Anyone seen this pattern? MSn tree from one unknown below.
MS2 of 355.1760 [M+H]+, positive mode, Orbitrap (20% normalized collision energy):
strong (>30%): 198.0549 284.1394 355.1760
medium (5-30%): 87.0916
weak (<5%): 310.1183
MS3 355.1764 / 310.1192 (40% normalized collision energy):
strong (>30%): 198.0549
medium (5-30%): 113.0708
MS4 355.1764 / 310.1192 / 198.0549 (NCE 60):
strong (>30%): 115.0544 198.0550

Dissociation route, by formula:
C19H23N4O3+, minus C2H7N gives C17H16N3O3+, minus C5H8N2O gives C12H8NO2+
- What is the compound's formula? C19H22N4O3
- Enter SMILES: CCNC(=O)N1CCN(C(=O)c2cnccc2Oc2ccccc2)CC1
